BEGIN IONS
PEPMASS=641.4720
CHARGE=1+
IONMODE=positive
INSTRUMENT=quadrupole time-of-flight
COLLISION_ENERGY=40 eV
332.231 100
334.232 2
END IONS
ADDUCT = [2M+Na]+
FORMULA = C17H31N3O2
PRECURSOR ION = C34H62N6NaO4+
RDBE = 4
